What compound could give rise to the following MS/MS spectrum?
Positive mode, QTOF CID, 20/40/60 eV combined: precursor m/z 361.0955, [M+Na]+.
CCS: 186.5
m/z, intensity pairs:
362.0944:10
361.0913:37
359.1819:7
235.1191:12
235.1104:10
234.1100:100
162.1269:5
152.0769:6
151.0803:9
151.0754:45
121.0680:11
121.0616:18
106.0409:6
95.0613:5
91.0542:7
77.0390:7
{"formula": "C14H18N4O4S", "name": "1-[(2,4-dimethoxyphenyl)methyl]-1-(2-hydroxyethyl)-3-(1,3,4-thiadiazol-2-yl)urea", "smiles": "COc1ccc(CN(CCO)C(=O)Nc2nncs2)c(OC)c1"}
